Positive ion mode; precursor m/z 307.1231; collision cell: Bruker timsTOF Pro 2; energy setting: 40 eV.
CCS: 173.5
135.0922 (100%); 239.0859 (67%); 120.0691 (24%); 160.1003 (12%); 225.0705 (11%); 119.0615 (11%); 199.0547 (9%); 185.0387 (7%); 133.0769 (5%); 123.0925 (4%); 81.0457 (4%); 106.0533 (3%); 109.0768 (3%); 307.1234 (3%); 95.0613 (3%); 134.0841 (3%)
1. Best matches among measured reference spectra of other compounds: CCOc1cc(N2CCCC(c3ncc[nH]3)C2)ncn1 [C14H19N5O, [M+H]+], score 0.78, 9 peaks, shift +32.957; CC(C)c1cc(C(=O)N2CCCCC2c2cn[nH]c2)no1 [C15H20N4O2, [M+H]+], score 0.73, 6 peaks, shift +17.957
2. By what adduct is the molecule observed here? [M+H]+
3. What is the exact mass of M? 306.1150
4. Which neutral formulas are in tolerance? C8H17F3N4O5 (+2.3 ppm), C14H18N4O2S (+2.5 ppm), C12H20FN2O4P (+4.4 ppm), C9H19ClN8S (+5.3 ppm), C10H18N4O7 (-5.6 ppm); 41 CHNOPSFCl formulas within 10 ppm
5. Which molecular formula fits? C14H18N4O2S
6. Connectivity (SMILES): CS(=O)(=O)c1ccc(N2CCCC(c3ncc[nH]3)C2)nc1
